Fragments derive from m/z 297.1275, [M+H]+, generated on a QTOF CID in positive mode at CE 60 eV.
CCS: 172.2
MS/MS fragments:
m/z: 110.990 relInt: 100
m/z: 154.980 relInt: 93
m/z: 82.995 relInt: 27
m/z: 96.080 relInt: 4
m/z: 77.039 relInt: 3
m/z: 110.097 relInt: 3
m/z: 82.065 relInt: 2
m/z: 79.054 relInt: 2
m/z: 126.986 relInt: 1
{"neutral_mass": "296.1195", "precursor_ion": "C14H21N2O3S+", "formula": "C14H20N2O3S", "groups": "carboxylic acid; amide; tertiary amine; thiophene", "smiles": "CN(C)C1CC(NC(=O)c2ccc(C(=O)O)s2)C1(C)C"}
